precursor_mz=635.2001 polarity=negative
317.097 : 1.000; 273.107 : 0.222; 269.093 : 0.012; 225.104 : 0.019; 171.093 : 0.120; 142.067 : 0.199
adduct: [2M-H]-
formula: C16H18N2O3S
smiles: CSCCC(NC(=O)c1cc(C)nc2ccccc12)C(=O)O
instrument: Bruker timsTOF Pro 2
collision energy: 20/40/60 eV combined
ccs: 247.7
